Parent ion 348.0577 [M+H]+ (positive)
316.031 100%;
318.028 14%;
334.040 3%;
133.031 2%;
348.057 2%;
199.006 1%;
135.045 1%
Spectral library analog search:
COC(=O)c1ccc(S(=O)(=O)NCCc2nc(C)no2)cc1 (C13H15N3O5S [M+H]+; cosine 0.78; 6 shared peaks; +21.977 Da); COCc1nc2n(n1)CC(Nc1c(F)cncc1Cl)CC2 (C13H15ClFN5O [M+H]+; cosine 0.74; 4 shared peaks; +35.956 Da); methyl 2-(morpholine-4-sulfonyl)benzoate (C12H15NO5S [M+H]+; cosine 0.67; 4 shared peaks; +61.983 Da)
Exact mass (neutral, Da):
347.0497
Neutral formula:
C13H17NO6S2
Label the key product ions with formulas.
316.031 C12H14NO5S2+
Give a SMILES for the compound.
COC(=O)c1cccc(S(=O)(=O)NCC2CCS(=O)(=O)C2)c1
MS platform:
Bruker timsTOF Pro 2
CE:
20 eV
Collision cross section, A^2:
169.5
